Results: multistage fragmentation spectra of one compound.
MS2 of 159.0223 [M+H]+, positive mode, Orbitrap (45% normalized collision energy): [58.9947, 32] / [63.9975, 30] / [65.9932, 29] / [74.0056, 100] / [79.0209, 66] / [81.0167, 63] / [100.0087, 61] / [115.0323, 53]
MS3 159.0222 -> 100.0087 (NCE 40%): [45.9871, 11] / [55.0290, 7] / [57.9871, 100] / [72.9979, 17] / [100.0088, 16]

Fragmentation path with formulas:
C5H7N2O2S+ -(C2H3O2)-> C3H4N2S+
{"formula": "C5H6N2O2S", "smiles": "n1cc(C(=O)O)sc1NC"}
